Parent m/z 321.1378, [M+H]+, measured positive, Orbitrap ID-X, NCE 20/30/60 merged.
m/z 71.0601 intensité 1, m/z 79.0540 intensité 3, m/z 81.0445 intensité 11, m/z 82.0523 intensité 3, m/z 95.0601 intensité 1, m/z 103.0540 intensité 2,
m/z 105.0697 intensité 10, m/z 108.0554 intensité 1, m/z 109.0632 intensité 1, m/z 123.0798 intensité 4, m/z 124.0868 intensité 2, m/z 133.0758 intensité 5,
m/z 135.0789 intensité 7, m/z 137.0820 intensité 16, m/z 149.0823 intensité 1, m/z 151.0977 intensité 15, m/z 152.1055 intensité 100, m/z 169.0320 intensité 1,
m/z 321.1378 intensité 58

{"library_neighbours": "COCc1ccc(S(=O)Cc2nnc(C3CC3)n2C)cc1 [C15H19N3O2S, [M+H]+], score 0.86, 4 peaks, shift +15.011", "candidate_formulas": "C15H20N4O2S (-0.5 ppm), C16H26Cl2O2 (-1.4 ppm), C10H21ClN8S (+2.1 ppm); 24 CHNOPSFCl formulas within 5 ppm", "formula": "C15H20N4O2S", "smiles": "Cc1ccc(S(=O)(=O)NCc2ccnc(N(C)C)n2)cc1C"}
